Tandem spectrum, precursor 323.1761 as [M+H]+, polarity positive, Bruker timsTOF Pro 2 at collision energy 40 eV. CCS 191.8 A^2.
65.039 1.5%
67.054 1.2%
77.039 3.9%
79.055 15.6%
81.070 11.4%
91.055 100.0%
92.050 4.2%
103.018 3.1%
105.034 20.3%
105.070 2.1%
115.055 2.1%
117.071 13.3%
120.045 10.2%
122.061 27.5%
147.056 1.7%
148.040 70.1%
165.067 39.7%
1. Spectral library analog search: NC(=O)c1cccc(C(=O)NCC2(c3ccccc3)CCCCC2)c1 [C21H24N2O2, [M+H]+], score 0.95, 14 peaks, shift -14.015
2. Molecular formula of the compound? C20H22N2O2
3. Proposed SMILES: NC(=O)c1cccc(C(=O)NC2CCC(c3ccccc3)CC2)c1
